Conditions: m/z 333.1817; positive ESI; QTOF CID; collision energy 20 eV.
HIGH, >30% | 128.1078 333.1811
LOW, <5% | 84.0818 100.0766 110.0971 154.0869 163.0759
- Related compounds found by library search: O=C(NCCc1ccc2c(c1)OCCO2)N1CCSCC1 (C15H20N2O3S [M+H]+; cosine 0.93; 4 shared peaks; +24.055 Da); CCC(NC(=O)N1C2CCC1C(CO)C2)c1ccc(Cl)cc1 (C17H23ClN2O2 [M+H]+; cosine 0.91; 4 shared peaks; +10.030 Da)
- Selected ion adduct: [M+H]+
- Possible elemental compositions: C11H21F5N6 (-1.1 ppm), C18H24N2O4 (+2.5 ppm), C16H29O5P (-2.5 ppm), C15H25F5O2 (-9.2 ppm), C16H23F3N2O2 (+9.8 ppm); 36 CHNOPSFCl formulas within 10 ppm
- Proposed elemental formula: C18H24N2O4
- Write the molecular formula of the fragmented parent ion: C18H25N2O4+
- Which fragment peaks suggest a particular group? 100.0766 = methylene-morpholinium
- Structure, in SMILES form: CCOC(=O)c1ccc(CNC(=O)N2CCOC3(CCC3)C2)cc1
- Any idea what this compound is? ethyl 4-[({5-oxa-8-azaspiro[3.5]nonane-8-carbonyl}amino)methyl]benzoate
